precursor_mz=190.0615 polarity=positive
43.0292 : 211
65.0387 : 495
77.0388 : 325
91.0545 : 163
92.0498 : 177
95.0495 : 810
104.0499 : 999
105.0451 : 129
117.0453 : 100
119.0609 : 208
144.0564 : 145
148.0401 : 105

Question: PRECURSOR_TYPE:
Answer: [M+H]+
Question: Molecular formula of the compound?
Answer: C9H7N3O2
Question: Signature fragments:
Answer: 77.0388 = phenyl
Question: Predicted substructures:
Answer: carboxylic acid; benzene ring
Question: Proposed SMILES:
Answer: c1(-c2ncn[nH]2)ccc(C(=O)O)cc1
Question: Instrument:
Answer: Orbitrap ID-X
Question: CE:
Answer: 60% (normalized)
